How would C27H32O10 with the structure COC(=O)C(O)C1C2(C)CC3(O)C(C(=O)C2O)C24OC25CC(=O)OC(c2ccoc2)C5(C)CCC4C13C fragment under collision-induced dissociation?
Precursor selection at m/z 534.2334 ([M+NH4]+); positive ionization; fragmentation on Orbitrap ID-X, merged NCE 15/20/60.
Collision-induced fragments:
DOMINANT (above 30% of base peak) | 95.049,517.207
INTERMEDIATE (5-30%) | 67.054,81.033,439.176,449.160,481.186,499.196
